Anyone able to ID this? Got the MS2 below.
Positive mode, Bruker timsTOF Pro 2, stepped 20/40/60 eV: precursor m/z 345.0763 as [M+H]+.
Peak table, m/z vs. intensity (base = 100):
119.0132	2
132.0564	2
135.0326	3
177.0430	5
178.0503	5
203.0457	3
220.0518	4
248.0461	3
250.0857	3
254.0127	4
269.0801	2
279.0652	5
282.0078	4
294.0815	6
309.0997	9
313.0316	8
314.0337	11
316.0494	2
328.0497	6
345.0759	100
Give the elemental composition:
C16H13ClN4O3
Structure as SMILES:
COC(=O)c1ccc2c(=O)[nH]c(C(Cl)=Cc3cnn(C)c3)nc2c1
